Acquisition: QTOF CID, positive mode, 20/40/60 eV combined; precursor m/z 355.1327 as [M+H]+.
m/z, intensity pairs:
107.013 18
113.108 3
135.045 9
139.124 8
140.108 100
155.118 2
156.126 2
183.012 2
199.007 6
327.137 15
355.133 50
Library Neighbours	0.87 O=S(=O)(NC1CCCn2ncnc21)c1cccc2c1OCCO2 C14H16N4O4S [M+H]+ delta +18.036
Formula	C16H22N2O5S
Fragments	327.137 C15H23N2O4S+, 199.007 C8H7O4S+, 140.108 C8H14NO+, 139.124 C8H15N2+, 135.045 C8H7O2+, 107.013 C6H3O2+
Groups	lactam; sulfonamide; benzene ring; piperazine
Smiles	CCN1CCN(S(=O)(=O)c2cccc3c2OCCO3)C(C)(C)C1=O
Name	4-(2,3-dihydro-1,4-benzodioxine-5-sulfonyl)-1-ethyl-3,3-dimethylpiperazin-2-one
